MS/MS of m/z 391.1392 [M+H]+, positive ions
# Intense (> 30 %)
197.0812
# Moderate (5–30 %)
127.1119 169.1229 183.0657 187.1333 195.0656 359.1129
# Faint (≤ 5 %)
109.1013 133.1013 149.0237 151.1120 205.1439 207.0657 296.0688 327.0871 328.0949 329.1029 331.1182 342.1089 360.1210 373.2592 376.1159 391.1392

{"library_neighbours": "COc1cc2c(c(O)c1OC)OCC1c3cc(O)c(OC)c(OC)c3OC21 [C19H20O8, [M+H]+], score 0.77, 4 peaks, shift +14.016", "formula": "C20H22O8", "fragments": "359.1129 C19H19O7+; 197.0812 C10H13O4+; 195.0656 C10H11O4+; 183.0657 C9H11O4+; 169.1229 C10H17O2+", "neutral_losses": "CH4O (methanol) to 359.1129", "np_class": "Shikimates and Phenylpropanoids > Lignans", "groups": "ketone, methoxy, benzene ring", "name": "Abruquinone b", "smiles": "O(C)C1=C(OC)C(=O)C(C2COc3c(cc(OC)c(OC)c3OC)C2)=CC1=O", "instrument": "Orbitrap ID-X", "collision_energy": "NCE 15"}
